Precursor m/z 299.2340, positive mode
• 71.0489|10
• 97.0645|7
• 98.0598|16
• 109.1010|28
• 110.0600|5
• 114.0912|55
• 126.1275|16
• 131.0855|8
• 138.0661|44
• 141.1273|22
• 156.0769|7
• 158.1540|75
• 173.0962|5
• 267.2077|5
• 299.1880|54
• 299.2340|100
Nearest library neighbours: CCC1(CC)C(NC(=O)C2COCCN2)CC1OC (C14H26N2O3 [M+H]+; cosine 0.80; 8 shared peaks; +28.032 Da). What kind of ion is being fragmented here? [M+H]+. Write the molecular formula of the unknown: C16H30N2O3. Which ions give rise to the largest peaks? 158.1540 C9H20NO+, 114.0912 C6H12NO+, 109.1010 C8H13+. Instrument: Orbitrap ID-X. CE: NCE 20%.
